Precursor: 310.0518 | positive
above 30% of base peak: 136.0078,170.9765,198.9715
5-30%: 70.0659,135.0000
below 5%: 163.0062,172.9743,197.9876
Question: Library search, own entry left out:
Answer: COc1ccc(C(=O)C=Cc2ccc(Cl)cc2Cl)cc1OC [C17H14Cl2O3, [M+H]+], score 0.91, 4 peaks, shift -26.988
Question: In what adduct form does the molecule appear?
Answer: [M+H]+
Question: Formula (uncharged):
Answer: C14H13Cl2N3O
Question: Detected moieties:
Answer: primary amine; benzene ring; aryl chloride
Question: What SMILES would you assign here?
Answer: NC1(c2noc(C=Cc3cc(Cl)ccc3Cl)n2)CCC1
Question: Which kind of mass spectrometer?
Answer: Bruker timsTOF Pro 2
Question: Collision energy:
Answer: 40 eV
Question: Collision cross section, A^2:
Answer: 184.2
